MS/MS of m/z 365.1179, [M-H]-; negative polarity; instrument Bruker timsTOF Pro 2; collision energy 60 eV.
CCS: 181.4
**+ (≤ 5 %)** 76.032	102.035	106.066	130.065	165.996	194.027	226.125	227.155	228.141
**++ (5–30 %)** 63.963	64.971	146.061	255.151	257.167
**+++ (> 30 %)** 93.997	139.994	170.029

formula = C17H22N2O5S
groups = carboxylic acid; amide; sulfonamide; benzene ring; pyrrolidine
smiles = CNS(=O)(=O)c1ccc(C(=O)N2C(C(=O)O)CC3CCCCC32)cc1
